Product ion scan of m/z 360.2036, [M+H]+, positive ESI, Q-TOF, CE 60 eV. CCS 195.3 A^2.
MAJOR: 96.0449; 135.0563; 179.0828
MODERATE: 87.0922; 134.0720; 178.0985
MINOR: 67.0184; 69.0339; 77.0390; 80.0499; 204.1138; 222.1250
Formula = C18H25N5O3
Groups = amide, tertiary amine, piperazine, pyrazole
Smiles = Cc1ocnc1CN1CCN(C(=O)c2n[nH]c3c2CC(C)OC3C)CC1
